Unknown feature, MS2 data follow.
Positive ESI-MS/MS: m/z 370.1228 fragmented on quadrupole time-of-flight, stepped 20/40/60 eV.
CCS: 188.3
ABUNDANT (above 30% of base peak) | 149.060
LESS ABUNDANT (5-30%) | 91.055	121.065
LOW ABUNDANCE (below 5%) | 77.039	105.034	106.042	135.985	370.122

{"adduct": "[M+H]+", "precursor_ion": "C19H20N3O3S+", "fragments": "149.060 C9H9O2+; 135.985 C6H2NOS+; 121.065 C8H9O+; 91.055 C7H7+; 77.039 C6H5+", "formula": "C19H19N3O3S", "smiles": "COc1cc(C(=O)N2CCN(C(=O)c3sccc3C#N)CC2)ccc1C"}
